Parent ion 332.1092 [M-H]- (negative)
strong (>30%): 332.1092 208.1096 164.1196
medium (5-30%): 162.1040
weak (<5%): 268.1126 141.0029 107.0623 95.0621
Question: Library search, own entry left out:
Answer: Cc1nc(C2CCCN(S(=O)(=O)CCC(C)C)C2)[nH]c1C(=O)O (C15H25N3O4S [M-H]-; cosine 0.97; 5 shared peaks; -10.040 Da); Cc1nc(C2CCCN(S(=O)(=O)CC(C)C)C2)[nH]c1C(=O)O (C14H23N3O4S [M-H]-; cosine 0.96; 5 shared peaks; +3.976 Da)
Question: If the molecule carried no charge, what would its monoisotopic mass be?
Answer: 333.1159
Question: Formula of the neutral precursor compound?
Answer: C13H20FN3O4S
Question: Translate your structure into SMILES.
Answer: Cc1nc(C2CCCN(S(=O)(=O)CCCF)C2)[nH]c1C(=O)O
Question: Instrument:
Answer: Bruker timsTOF Pro 2
Question: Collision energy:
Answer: 20/40/60 eV combined
Question: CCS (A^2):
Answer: 167.3
